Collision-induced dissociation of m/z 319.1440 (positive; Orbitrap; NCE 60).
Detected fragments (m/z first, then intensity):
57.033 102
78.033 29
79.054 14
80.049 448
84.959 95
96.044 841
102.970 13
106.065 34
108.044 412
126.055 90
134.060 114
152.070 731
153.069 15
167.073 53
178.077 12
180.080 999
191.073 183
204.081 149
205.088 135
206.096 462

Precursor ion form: [M+H]+. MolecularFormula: C20H18N2O2. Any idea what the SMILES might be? OC(COc1ccccn1)Cn1c2ccccc2c2ccccc21. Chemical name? 1-(9H-carbazol-9-yl)-3-(pyridin-2-yloxy)propan-2-ol.
